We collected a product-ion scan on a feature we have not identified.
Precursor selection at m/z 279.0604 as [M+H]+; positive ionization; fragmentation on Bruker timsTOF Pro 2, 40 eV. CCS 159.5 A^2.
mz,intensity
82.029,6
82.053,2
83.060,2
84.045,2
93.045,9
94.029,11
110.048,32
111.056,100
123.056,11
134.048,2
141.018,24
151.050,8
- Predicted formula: C13H11FN2O2S
- Which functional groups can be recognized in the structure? amide; phenol; thioether; benzene ring; pyridine; aryl fluoride
- Proper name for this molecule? 2-[(4-fluorophenyl)sulfanyl]-N-(3-hydroxypyridin-2-yl)acetamide
- Can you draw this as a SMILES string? O=C(CSc1ccc(F)cc1)Nc1ncccc1O
